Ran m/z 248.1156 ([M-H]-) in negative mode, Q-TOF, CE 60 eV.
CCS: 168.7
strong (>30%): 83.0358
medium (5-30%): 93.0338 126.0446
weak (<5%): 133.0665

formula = C11H15N5O2
fragments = 93.0338 C6H5O-, 83.0358 C2H3N4-
rdbe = 7
groups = amide
smiles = NC(=O)c1[nH]nnc1NC(=O)CC1=CCCCC1
